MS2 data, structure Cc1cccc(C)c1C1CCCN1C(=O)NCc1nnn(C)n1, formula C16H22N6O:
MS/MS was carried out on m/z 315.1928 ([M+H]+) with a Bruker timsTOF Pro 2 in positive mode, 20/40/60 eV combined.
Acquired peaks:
abundant [over 30%] | 114.0779	70.0652	133.0653
less abundant [5 to 30%] | 159.1175	119.0860	129.0704	105.0702	144.0937	202.1230	209.1149	131.0861	69.0447	185.0966	315.1921	140.0570	174.1285	91.0546	117.0704	85.0511
CCS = 171.5
